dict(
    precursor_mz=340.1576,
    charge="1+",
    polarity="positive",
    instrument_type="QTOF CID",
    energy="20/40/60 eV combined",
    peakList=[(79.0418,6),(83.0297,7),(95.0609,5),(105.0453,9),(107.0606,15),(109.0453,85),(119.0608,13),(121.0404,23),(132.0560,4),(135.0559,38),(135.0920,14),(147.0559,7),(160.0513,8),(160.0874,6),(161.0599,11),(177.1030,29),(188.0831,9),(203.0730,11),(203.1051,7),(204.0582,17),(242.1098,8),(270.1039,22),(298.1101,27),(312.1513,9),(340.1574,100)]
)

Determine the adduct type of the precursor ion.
[M+H]+
Molecular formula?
C18H18FN5O
So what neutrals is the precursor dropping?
C3H6 (propene) to 298.1101
Total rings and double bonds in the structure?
12
SMILES:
CC(C)N(C(=O)c1cn(Cc2cccc(F)c2)nn1)c1cccnc1
